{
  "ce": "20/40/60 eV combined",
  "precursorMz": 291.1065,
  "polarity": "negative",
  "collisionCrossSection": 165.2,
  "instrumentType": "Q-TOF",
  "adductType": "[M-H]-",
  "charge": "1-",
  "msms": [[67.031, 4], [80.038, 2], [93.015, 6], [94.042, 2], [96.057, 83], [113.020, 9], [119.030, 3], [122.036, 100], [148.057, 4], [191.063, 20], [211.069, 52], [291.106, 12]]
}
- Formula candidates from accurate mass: C14H14F2N4O (+0.7 ppm), C9H14F6N4 (+5.2 ppm), C8H17ClN8O2 (-8.6 ppm), C7H19F2N4O4P (+8.8 ppm), C16H17FO4 (+9.2 ppm); 33 CHNOPSFCl formulas within 10 ppm
- Which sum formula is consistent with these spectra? C14H14F2N4O
- What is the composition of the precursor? C14H13F2N4O-
- Main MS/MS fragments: 211.069 C10H9F2N2O-, 191.063 C10H8FN2O-, 122.036 C5H4N3O-, 113.020 C6H3F2-, 96.057 C4H6N3-
- Detected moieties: urea, benzene ring, pyrazole, aryl fluoride
- Structural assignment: O=C(NCc1cc[nH]n1)N1CCc2c(F)ccc(F)c2C1
